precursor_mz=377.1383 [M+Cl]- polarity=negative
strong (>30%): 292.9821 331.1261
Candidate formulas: C18H22N4O3 (-0.9 ppm), C17H26O7 (+3.1 ppm), C18H25ClF2N2 (+4.3 ppm); 24 CHNOPSFCl formulas within 5 ppm
Which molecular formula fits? C18H22N4O3
MS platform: Orbitrap ID-X
Energy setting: NCE 20%
